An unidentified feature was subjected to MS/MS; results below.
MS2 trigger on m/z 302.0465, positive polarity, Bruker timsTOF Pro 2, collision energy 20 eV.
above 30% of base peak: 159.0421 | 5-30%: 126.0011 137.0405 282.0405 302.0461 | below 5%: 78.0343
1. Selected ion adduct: [M+H]+
2. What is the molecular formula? C13H10F3NO2S
3. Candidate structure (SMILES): O=S(=O)(Cc1ccccc1C(F)(F)F)c1ccccn1
4. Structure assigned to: 2-{[2-(trifluoromethyl)phenyl]methanesulfonyl}pyridine
